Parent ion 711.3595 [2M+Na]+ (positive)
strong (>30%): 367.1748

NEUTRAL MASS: 344.1848
FORMULA: C18H24N4O3
INSTRUMENT: Bruker timsTOF Pro 2
COLLISION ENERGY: stepped 20/40/60 eV
CCS: 267.1
